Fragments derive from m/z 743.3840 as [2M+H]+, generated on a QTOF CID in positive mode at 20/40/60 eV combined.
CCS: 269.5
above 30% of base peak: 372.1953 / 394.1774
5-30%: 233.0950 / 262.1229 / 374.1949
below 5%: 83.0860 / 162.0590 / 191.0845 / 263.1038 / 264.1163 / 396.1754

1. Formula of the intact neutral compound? C17H29N3O4S
2. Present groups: amide, sulfonamide, pyrrolidine
3. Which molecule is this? 1-cyclohexanecarbonyl-N-[(1-methanesulfonylpyrrolidin-3-yl)methyl]azetidine-3-carboxamide
4. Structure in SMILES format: CS(=O)(=O)N1CCC(CNC(=O)C2CN(C(=O)C3CCCCC3)C2)C1
